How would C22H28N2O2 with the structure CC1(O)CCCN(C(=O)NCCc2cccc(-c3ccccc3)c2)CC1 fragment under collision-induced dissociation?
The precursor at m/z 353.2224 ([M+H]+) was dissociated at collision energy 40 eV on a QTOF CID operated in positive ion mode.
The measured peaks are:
    67.055 4
    70.066 17
    81.071 3
    83.086 53
    88.040 4
    93.071 3
    95.086 24
    96.083 9
    110.097 14
    112.113 100
    120.082 3
    138.092 16
    156.102 4
    166.079 4
    179.085 5
    181.102 15
    224.107 3
